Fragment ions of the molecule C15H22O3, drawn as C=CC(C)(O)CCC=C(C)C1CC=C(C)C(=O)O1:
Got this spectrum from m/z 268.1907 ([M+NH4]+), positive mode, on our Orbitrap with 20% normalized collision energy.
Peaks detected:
major:
81.070 / 95.086 / 159.117 / 173.097 / 187.112 / 187.149 / 215.143 / 233.154
